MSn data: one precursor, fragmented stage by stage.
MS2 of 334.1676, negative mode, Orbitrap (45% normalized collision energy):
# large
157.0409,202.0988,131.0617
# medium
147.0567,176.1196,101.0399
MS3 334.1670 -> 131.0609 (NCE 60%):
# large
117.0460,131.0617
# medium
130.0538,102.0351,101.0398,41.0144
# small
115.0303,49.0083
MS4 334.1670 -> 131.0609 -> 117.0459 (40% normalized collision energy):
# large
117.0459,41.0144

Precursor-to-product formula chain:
C19H20N5O- -(C11H13N3O)-> C8H7N2- -(CH2)-> C7H5N2-
{"adduct": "[M-H]-", "formula": "C19H21N5O", "smiles": "C12CCC(C1)C(c1cc(NC(=O)Cc3[nH]nc4ccccc34)n[nH]1)C2"}
